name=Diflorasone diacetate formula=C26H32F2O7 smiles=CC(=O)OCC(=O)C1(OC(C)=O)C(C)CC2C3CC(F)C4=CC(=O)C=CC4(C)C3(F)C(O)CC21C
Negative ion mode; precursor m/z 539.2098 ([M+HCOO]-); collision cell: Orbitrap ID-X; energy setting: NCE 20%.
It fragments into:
473.198 45 C26H30FO7-
433.181 61
413.176 226
391.170 94
371.166 144 C22H24FO4-
59.013 269 C2H3O2-
44.998 999 CHO2-
